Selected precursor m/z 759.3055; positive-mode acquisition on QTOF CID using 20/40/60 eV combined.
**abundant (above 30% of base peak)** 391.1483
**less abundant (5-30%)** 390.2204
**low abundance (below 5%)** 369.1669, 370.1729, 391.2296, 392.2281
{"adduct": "[2M+Na]+", "formula": "C16H19F3N6O"}
